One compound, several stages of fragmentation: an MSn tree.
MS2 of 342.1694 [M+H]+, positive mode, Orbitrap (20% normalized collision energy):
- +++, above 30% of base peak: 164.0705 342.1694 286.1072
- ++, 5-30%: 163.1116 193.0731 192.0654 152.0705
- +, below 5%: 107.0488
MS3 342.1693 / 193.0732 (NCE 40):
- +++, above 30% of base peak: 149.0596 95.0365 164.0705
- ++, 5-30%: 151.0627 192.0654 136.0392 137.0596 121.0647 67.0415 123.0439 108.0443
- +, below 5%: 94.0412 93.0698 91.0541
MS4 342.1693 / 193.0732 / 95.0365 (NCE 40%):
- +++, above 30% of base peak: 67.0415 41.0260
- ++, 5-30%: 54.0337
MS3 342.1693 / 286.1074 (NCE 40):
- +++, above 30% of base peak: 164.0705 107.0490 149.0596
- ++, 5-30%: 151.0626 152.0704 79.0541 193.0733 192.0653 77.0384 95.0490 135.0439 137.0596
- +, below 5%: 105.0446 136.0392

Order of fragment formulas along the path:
C20H24NO4+, minus C10H13O gives C10H11NO3+, minus C5H6O2 gives C5H5NO+
C20H24NO4+, minus C4H8 gives C16H16NO4+
Formula	C20H23NO4
Smiles	CCC(C)c1ccc(OCC(=O)Nc2ccc3c(c2)OCCO3)cc1
Name	2-(4-sec-butylphenoxy)-N-(2,3-dihydro-1,4-benzodioxin-6-yl)acetamide
